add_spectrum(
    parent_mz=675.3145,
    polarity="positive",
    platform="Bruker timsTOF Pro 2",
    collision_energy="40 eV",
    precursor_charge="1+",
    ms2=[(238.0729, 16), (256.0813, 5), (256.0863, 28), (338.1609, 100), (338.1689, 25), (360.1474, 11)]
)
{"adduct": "[2M+H]+", "formula": "C18H19N5O2", "smiles": "O=C(Nc1ccc(OC2CCCCC2)cc1)c1nc2ncccn2n1"}
